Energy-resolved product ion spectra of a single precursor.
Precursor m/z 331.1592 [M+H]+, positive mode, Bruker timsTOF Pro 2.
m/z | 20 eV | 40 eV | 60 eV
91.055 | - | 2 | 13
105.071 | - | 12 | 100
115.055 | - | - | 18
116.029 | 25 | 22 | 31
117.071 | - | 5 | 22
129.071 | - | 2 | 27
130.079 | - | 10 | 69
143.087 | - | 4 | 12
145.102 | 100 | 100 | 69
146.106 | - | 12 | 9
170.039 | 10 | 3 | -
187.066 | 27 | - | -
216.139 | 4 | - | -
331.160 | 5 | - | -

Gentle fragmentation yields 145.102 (C11H13+) as the main ion, while stronger fragmentation makes 105.071 (C8H9+) the main ion.
Fragment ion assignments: 187.066 C6H11N4OS+, 145.102 C11H13+, 143.087 C11H11+, 130.079 C10H10+, 129.071 C10H9+, 117.071 C9H9+, 116.029 C3H6N3S+, 115.055 C9H7+
What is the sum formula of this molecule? C17H22N4OS
2D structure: Cc1ccc2c(c1)C(NC(=O)CCSc1nnc(C)[nH]1)C(C)C2
